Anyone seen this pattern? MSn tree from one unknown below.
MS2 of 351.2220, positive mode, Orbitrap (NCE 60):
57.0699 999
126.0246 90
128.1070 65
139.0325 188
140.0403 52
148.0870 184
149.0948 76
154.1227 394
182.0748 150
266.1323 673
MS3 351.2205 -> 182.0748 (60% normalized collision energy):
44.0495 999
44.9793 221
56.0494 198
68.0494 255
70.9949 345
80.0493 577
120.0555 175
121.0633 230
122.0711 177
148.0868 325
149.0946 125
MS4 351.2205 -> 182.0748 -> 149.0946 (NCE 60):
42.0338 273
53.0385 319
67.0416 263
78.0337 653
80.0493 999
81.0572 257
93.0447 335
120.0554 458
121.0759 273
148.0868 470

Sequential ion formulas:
C18H31N4OS+ -(C10H19NO)-> C8H12N3S+ -(HS)-> C8H11N3+
Adduct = [M+H]+
Formula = C18H30N4OS
Smiles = c1(CN2CCCCC2)csc(N2CCN(C(=O)C(C)(C)C)CC2)n1
Name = 2,2-DIMETHYL-1-(4-{4-[(PIPERIDIN-1-YL)METHYL]-1,3-THIAZOL-2-YL}PIPERAZIN-1-YL)PROPAN-1-ONE
